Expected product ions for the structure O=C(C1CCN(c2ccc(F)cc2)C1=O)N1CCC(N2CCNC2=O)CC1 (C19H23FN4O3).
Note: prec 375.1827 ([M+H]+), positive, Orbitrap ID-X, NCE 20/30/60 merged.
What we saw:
55.054 57 C4H7+
56.050 94 C3H6N+
67.054 49 C5H7+
84.081 446 C5H10N+
87.055 31 C3H7N2O+
122.040 53 C7H5FN+
125.071 37 C6H9N2O+
150.071 51 C9H9FN+
152.118 73 C8H14N3+
153.102 28 C8H13N2O+
170.129 999 C8H16N3O+
178.066 175 C10H9FNO+
206.061 377 C11H9FNO2+
235.088 93 C12H12FN2O2+
289.135 61 C16H18FN2O2+
375.182 272 C19H24FN4O3+
